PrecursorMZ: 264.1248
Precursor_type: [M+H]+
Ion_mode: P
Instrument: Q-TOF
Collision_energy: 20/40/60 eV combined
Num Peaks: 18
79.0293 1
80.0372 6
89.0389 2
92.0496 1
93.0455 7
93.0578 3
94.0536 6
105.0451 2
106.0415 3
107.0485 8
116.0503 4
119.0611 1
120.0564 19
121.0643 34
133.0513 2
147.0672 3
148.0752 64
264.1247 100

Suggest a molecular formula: C15H13N5. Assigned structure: Cc1n[nH]c2ncc(NCc3ccc(C#N)cc3)cc12. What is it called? 4-[({3-methyl-1H-pyrazolo[3,4-b]pyridin-5-yl}amino)methyl]benzonitrile.
